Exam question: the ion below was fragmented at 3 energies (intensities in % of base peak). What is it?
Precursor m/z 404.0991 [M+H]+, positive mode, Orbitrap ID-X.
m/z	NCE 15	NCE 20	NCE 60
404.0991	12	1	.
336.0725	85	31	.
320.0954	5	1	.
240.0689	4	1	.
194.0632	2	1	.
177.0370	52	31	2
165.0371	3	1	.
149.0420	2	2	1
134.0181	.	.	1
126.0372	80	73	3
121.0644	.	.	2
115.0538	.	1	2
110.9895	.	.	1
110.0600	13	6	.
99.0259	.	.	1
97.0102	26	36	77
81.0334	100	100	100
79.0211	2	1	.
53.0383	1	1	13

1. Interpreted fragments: 336.0725 C16H18NO3S2+; 177.0370 C10H9OS+; 126.0372 C6H8NS+; 110.0600 C6H8NO+; 97.0102 C5H5S+; 81.0334 C5H5O+; 53.0383 C4H5+
2. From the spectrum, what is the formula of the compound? C20H21NO4S2
3. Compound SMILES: CS(=O)(=O)c1ccc(CCC(=O)N(Cc2ccsc2)Cc2ccco2)cc1
